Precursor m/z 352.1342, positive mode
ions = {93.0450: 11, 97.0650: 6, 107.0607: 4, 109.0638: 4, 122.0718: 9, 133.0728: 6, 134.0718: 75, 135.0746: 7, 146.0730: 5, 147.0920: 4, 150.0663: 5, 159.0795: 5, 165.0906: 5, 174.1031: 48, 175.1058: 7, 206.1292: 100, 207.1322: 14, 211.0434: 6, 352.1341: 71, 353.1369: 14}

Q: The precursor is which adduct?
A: [M+H]+
Q: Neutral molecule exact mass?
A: 351.1262
Q: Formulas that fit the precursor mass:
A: C10H23F2N3O6S (-1.8 ppm), C16H19ClFN5O (+2.0 ppm), C24H17NO2 (+2.8 ppm), C13H22F5NO2S (-6.3 ppm); 73 CHNOPSFCl formulas within 10 ppm
Q: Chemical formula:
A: C16H19ClFN5O
Q: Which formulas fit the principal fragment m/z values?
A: 206.1292 C11H16N3O+; 174.1031 C10H12N3+; 134.0718 C7H8N3+
Q: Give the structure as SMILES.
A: c1(N2CC(OC)CC2CNc2ncc(Cl)cc2F)cc(C)ncn1
Q: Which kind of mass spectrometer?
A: Bruker timsTOF Pro 2
Q: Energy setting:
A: 20/40/60 eV combined
Q: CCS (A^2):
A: 178.0
